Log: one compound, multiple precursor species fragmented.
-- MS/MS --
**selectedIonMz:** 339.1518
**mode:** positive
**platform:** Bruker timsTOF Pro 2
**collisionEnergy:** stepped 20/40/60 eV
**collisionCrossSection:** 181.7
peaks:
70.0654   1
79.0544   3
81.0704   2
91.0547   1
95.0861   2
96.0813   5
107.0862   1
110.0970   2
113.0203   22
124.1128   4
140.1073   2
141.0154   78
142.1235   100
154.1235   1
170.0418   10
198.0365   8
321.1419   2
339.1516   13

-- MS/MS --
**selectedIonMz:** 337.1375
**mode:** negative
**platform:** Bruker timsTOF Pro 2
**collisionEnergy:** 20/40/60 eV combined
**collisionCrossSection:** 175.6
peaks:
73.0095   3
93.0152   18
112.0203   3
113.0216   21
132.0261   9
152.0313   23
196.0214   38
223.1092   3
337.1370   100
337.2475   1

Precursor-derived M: 338.1445 from 339.1518 as [M+H]+, 338.1448 from 337.1375 as [M-H]-.
Formula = C17H20F2N2O3
Fragments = from the [M-H]- precursor, 223.1092 C11H15N2O3-; 196.0214 C9H4F2NO2-; 152.0313 C8H4F2N-; 132.0261 C8H3FN-; 113.0216 C6H3F2-
Smiles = O=C(NCC(=O)N1CCCC2COCCC21)c1cc(F)cc(F)c1
